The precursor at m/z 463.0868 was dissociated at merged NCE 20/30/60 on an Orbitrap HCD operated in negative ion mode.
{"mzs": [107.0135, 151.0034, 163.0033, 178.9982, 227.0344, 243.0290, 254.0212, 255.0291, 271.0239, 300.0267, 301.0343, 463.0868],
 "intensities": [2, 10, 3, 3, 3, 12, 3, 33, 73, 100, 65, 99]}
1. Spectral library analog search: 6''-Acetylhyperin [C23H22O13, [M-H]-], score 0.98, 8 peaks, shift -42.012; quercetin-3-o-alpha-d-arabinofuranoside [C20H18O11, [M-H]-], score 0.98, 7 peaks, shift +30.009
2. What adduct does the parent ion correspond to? [M-H]-
3. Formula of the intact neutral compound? C21H20O12
4. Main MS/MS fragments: 301.0343 C15H9O7-; 300.0267 C15H8O7-; 271.0239 C14H7O6-; 255.0291 C14H7O5-; 163.0033 C8H3O4-; 151.0034 C7H3O4-
5. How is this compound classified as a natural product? Shikimates and Phenylpropanoids; Flavonoids; Flavonols
6. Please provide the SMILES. O=c1c(OC2OC(CO)C(O)C(O)C2O)c(-c2ccc(O)c(O)c2)oc2cc(O)cc(O)c12
